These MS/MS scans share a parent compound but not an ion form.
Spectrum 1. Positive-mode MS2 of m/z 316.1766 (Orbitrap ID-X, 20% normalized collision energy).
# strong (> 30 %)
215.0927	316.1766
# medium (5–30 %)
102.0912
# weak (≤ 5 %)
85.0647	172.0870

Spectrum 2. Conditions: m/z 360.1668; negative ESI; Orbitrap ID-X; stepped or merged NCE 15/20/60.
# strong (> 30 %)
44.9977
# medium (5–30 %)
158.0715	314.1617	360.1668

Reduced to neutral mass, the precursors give 315.1693 from 316.1766 as [M+H]+; 315.1686 from 360.1668 as [M+HCOO]-.
Formula	C16H21N5O2
Fragments	from the [M+H]+ precursor, 215.0927 C11H11N4O+; 172.0870 C10H10N3+; 102.0912 C5H12NO+
Smiles	Cn1nccc1-c1ccc(CNC(=O)NC2CCOCC2)cn1
